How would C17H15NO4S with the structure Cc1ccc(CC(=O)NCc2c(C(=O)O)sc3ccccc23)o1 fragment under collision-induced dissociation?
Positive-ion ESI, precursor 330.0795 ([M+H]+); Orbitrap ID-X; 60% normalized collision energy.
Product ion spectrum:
191.0161[56.2%]
190.0322[27.5%]
163.0212[11.4%]
162.0372[7.4%]
147.0262[70.3%]
135.0262[100.0%]
95.0490[54.1%]
91.0541[46.6%]
